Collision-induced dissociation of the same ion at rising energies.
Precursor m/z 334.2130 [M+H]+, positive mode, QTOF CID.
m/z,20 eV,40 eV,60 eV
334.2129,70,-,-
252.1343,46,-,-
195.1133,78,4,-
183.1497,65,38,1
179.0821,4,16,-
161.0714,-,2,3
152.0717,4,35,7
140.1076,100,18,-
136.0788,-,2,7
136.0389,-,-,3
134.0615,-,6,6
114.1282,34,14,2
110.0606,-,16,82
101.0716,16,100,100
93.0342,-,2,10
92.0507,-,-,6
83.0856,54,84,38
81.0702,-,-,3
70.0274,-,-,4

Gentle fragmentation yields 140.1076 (C8H14NO+) as the main ion, while stronger fragmentation makes 101.0716 (C4H9N2O+) the main ion.
Which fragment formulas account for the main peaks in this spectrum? 252.1343 C12H18N3O3+; 195.1133 C10H15N2O2+; 183.1497 C10H19N2O+; 179.0821 C9H11N2O2+; 152.0717 C8H10NO2+; 140.1076 C8H14NO+; 114.1282 C7H16N+; 110.0606 C6H8NO+
Empirical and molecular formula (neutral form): C18H27N3O3
Inferred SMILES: C(COc1cccc(NC(C)=O)c1)NC(=O)N(C)C1CCCCC1
